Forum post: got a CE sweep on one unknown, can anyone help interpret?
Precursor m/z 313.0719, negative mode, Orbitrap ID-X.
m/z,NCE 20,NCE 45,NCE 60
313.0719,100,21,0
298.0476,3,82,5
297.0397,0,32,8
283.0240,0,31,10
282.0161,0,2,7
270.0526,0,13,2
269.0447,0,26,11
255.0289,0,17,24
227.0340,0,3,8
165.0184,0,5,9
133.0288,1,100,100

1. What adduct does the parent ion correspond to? [M-H]-
2. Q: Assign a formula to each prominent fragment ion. 298.0476 C16H10O6-, 297.0397 C16H9O6-, 283.0240 C15H7O6-, 270.0526 C15H10O5-, 269.0447 C15H9O5-, 255.0289 C14H7O5-
3. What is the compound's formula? C17H14O6
4. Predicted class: Flavonoids
5. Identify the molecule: 5,7-Dimethoxyluteolin
6. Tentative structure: COc1cc(OC)c2c(=O)cc(-c3ccc(O)c(O)c3)oc2c1
